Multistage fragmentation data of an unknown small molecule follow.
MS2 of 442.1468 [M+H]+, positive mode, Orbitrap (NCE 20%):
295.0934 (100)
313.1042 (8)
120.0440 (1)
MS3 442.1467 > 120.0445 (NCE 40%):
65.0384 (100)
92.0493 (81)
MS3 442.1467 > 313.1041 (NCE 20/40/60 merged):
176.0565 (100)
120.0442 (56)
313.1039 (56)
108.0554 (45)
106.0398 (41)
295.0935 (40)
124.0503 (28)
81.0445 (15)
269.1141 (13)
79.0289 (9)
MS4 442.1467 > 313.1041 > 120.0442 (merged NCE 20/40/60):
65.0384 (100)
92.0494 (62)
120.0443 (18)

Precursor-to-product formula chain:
C19H20N7O6+ -(C12H14N6O5)-> C7H6NO+
Formula	C19H19N7O6
Class	Carboxylic acids and derivatives / Amino acids, peptides, and analogues
Np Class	Alkaloids / Pseudoalkaloids
Smiles	Nc1nc(=O)c2nc(CNc3ccc(C(=O)NC(CCC(=O)O)C(=O)O)cc3)cnc2[nH]1
Name	2-((4-((2-Amino-4-Oxo-1H-Pteridin-6-Yl)Methylamino)Benzoyl)Amino)Pentanedioic Acid
Reported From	Arabidopsis thaliana, Angelica sinensis, Phaseolus vulgaris, Homo sapiens and others
